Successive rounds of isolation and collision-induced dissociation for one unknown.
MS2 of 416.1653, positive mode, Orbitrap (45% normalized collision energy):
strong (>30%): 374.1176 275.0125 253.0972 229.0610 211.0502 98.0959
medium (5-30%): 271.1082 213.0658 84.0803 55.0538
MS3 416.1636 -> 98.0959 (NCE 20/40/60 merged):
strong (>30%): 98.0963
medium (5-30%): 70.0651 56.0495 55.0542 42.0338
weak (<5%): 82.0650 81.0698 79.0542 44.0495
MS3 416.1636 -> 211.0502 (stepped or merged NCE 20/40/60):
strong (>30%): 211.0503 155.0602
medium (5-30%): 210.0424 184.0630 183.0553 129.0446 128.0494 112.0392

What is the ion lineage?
C21H26N3O4S+ -(C15H14N2O4S)-> C6H12N+
C21H26N3O4S+ -(C9H19NO2S)-> C12H7N2O2+
Adduct: [M+H]+
Formula: C21H25N3O4S
Smiles: CCCN1C(=O)c2cc(S(=O)(=O)N3CCCCC3C)ccc2Oc2cccnc21
Name: 8-[(2-METHYLPIPERIDINO)SULFONYL]-11-PROPYLPYRIDO[3,2-B][1,4]BENZOXAZEPIN-10(11H)-ONE
